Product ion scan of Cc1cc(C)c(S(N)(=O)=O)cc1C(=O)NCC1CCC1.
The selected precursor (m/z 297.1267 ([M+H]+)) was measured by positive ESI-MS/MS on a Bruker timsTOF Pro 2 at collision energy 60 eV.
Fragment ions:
strong (>30%): 77.0391 103.0547
medium (5-30%): 91.0546 93.0703 105.0703 120.0808 131.0496
weak (<5%): 79.0547 102.0468
